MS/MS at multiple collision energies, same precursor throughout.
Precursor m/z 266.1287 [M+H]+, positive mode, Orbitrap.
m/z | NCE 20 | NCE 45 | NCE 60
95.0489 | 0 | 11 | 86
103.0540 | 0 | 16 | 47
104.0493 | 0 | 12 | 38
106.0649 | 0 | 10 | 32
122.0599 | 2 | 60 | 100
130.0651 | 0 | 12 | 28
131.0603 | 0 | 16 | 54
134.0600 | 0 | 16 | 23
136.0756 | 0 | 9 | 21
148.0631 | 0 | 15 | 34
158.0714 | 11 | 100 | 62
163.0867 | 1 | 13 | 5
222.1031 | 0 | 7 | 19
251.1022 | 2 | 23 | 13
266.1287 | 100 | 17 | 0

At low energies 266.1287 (C16H16N3O+) dominates the spectrum; 122.0599 (C7H8NO+) does so at high energies.
formula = C16H15N3O
smiles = COc1ccc(Nc2ccn(-c3ccccc3)n2)cc1
